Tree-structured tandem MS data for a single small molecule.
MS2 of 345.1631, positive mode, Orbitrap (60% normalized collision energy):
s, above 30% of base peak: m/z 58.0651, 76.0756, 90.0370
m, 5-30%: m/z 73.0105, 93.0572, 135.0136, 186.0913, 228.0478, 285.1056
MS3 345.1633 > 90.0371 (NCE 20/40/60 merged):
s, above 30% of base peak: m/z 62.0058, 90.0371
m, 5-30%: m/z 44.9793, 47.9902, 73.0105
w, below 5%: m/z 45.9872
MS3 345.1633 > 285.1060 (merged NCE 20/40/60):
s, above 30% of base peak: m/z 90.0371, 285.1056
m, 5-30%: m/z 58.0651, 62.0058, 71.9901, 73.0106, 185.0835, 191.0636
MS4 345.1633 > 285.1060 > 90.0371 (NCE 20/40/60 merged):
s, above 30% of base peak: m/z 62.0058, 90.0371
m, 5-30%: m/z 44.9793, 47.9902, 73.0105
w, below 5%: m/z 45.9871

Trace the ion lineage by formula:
C19H25N2O2S+ -(C16H17NO2)-> C3H8NS+
C19H25N2O2S+ -(C3H8O)-> C16H17N2OS+ -(C13H9NO)-> C3H8NS+
Q: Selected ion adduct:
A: [M+H]+
Q: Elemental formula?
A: C19H24N2O2S
Q: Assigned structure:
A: CC(C)OCCCNC(=S)Nc1ccc(Oc2ccccc2)cc1
